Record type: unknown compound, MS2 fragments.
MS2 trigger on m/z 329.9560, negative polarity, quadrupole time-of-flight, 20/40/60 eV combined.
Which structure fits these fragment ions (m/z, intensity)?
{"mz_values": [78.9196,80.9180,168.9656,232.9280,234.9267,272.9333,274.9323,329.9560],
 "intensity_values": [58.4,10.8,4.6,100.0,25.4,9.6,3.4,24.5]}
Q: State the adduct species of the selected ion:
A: [M-H]-
Q: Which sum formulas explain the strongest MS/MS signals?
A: 232.9280 C7H6BrO2S-, 168.9656 C7H6Br-, 78.9196 Br-
Q: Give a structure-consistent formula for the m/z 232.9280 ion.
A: C7H6BrO2S-
Q: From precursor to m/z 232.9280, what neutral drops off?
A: C3H3N3O
Q: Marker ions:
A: 78.9196 = bromide
Q: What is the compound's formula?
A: C10H10BrN3O3S
Q: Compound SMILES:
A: c1cc(C)c(S(=O)(=O)Nc2noc(C)n2)cc1Br
Q: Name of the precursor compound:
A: 5-bromo-2-methyl-N-(5-methyl-1,2,4-oxadiazol-3-yl)benzene-1-sulfonamide
